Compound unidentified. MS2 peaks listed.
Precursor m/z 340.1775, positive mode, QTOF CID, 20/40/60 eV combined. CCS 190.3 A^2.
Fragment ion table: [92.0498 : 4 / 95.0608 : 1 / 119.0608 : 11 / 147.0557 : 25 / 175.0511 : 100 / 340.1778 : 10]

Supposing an [M+H]+ ion, M works out to 340.1775 - 1.0073 = 339.1702 Da.
The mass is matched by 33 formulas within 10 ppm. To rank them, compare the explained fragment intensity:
C15H22FN5O3 -1.3 ppm, 100%
C18H21N5O2 +2.1 ppm, 100%
C16H26N3O3P -2.8 ppm, 100%
C13H22ClN9 +4.6 ppm, 100%
Product-ion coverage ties C18H21N5O2 with C13H22ClN9; formula assigned as C18H21N5O2 (+2.1 ppm, RDBE 11).
Identify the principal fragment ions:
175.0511 C9H7N2O2+, loss of C9H15N3
147.0557 C8H7N2O+, loss of C10H15N3O
119.0608 C7H7N2+, loss of C11H15N3O2
92.0498 C6H6N+, loss of C12H16N4O2
Fragments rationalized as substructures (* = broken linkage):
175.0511 *C(=O)c1ccc2c(c1)[nH]c(=O)n2C
147.0557 *c1ccc2c(c1)[nH]c(=O)n2C
Correct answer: C1CC(c2ccnn2C)CCN1C(=O)c1ccc2c(c1)[nH]c(=O)n2C with formula C18H21N5O2
